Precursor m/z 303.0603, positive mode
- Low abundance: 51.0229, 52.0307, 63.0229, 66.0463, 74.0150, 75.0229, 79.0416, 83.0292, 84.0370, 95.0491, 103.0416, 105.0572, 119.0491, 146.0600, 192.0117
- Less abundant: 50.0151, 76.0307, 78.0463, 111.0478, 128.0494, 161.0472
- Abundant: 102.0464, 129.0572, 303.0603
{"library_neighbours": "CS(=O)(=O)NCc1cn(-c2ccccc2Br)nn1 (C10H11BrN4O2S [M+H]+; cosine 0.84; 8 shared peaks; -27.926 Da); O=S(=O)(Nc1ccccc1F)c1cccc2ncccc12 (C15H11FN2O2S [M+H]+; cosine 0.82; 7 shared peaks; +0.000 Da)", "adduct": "[M+H]+", "formula": "C15H11FN2O2S", "groups": "aniline nitrogen; sulfonamide; benzene ring; pyridine; aryl fluoride", "smiles": "c1cc(F)cc(NS(=O)(=O)c2ccc3ncccc3c2)c1", "instrument": "Orbitrap ID-X, MSn scans merged into one pseudo-MS2", "collision_energy": "merged NCE 20/40/45/60"}
